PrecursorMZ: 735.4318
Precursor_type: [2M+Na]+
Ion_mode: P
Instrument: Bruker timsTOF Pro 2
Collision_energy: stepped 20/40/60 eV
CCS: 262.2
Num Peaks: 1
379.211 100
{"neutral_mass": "356.2212", "formula": "C20H28N4O2", "precursor_ion": "C40H56N8NaO4+"}
